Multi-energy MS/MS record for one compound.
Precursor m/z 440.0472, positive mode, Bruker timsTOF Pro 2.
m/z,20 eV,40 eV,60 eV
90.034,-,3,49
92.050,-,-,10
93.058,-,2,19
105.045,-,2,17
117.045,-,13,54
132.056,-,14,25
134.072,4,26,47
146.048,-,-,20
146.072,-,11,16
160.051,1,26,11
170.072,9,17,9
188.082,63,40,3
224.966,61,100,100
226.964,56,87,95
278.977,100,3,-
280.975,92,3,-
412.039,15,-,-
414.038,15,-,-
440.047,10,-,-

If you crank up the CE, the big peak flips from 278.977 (C11H8BrN2O2+) to 224.966 (C8H6BrN2O+).
Adduct: [M+H]+
Fragments: 278.977 C11H8BrN2O2+; 224.966 C8H6BrN2O+; 188.082 C10H10N3O+; 170.072 C10H8N3+; 117.045 C7H5N2+; 93.058 C6H7N+; 92.050 C6H6N+; 90.034 C6H4N+
Formula: C18H14BrN7O2
Smiles: O=C(CCn1cnc2ccc(Br)cc2c1=O)Nc1cccc(-n2cnnn2)c1
